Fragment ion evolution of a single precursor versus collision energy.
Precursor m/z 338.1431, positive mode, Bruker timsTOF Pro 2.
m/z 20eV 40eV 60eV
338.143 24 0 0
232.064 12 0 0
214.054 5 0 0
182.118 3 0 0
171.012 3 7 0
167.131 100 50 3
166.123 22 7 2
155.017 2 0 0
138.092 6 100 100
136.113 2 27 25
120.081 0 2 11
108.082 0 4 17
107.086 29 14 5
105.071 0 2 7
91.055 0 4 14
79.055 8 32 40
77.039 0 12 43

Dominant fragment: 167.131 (C10H17NO+) at low energy, 138.092 (C8H12NO+) at high energy.
- Which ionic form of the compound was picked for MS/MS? [M+H]+
- What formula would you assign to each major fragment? 232.064 C9H14NO4S+; 167.131 C10H17NO+; 166.123 C10H16NO+; 138.092 C8H12NO+; 136.113 C9H14N+; 120.081 C8H10N+; 108.082 C7H10N+; 107.086 C8H11+
- Formula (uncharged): C17H23NO4S
- Annotation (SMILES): COc1ccccc1S(=O)(=O)N1CCOC2(CC3CCC2C3)C1
